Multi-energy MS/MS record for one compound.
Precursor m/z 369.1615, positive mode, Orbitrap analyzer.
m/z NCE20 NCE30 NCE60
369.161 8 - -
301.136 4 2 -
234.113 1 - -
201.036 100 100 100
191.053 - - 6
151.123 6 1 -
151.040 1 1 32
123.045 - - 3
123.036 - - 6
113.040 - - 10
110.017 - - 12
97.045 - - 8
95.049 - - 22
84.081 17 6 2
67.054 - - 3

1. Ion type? [M+H]+
2. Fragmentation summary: 201.036 C9H7F2O3+; 95.049 C6H7O+; 84.081 C5H10N+
3. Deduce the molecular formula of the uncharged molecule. C18H22F2N2O4
4. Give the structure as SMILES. COc1ccc(C(=O)N2CCC(NC(=O)C3CC3)CC2)cc1OC(F)F
